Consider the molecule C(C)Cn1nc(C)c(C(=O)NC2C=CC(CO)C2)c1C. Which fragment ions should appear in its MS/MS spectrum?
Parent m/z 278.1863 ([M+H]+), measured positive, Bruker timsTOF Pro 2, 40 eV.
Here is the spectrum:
mz,intensity
77.0392,12
79.0548,21
95.0613,3
97.0766,100
122.0482,3
123.0558,93
139.0742,2
139.1235,26
140.0822,60
165.1028,33
182.1294,25
236.1399,2
278.1871,3
